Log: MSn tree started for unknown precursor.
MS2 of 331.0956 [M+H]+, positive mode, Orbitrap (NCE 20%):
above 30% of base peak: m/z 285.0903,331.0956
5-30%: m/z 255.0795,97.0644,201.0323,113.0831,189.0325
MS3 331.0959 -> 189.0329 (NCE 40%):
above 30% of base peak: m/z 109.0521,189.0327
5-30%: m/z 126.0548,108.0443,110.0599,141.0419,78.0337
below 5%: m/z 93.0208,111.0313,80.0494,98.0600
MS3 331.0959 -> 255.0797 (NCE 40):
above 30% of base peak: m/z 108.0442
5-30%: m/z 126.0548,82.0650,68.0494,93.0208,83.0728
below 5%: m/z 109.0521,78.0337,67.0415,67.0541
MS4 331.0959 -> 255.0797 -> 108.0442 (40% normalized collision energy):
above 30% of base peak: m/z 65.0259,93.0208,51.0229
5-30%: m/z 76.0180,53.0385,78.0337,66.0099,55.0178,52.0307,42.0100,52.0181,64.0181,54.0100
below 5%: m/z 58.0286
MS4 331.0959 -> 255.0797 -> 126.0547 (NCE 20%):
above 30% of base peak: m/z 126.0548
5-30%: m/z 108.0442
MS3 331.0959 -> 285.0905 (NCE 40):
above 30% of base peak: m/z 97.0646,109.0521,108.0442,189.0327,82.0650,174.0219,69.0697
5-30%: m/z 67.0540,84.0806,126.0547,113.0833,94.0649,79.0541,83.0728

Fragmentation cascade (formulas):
C13H19N2O6S+ -(C7H10O3)-> C6H9N2O3S+
C13H19N2O6S+ -(C2H4O3)-> C11H15N2O3S+ -(C5H9NO2S)-> C6H6NO+
C13H19N2O6S+ -(C2H4O3)-> C11H15N2O3S+ -(C5H7NOS)-> C6H8NO2+
C13H19N2O6S+ -(CH2O2)-> C12H17N2O4S+
- Based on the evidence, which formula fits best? C13H18N2O6S
- Structure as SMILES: COc1cncc(S(=O)(=O)NCC2(C(=O)O)CCOCC2)c1
